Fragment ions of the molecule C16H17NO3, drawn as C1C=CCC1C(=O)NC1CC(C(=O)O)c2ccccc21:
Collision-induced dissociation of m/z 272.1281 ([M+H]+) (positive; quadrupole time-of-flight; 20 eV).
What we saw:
major: 112.076, 115.055, 133.065, 161.060, 226.123
moderate: 69.070, 117.070, 272.128
